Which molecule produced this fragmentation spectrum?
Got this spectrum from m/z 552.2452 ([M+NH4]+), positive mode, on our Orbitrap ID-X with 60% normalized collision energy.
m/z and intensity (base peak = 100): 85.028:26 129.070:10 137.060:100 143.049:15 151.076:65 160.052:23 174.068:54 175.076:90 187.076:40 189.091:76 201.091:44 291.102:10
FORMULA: C27H34O11
NAME: Phillyrin
SMILES: COc1ccc(C2OCC3C(c4ccc(OC5OC(CO)C(O)C(O)C5O)c(OC)c4)OCC23)cc1OC
MAIN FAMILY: Oleaceae
